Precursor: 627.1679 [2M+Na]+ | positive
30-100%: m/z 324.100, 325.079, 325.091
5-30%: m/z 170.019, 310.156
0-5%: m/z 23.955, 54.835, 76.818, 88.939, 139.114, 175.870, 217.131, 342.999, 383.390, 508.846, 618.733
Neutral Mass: 302.0878
Formula: C13H13F3N2O3
Fragments: 170.019 C6H4F3NNa+
Smiles: O=C(O)CC1CCCN1C(=O)c1ncccc1C(F)(F)F
Instrument: Bruker timsTOF Pro 2
Collision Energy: 40 eV
Ccs: 223.1
